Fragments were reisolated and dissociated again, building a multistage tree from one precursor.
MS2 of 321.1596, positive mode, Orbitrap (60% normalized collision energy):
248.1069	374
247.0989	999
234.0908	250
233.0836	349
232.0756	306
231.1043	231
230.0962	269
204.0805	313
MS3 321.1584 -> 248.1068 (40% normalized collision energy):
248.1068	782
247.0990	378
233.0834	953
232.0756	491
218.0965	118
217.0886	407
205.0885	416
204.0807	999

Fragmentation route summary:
C20H21N2O2+ -(C3H7NO)-> C17H14NO+
Name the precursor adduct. [M+H]+
Top-ranked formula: C20H20N2O2
Compound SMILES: c1(-c2[nH]c3ccccc3c2C2CCC(=O)N2C)cccc(OC)c1
